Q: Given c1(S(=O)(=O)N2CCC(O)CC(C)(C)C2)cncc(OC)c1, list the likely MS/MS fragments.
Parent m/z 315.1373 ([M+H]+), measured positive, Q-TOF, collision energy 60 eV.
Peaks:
strong (>30%) | 109.0526 [C6H7NO+]
medium (5-30%) | 67.0420 [C4H5N+] 80.0499 [C5H6N+] 82.0656 [C5H8N+] 95.0369 [C5H5NO+] 98.0607 [C5H8NO+] 108.0449 [C6H6NO+] 124.1127 [C8H14N+]
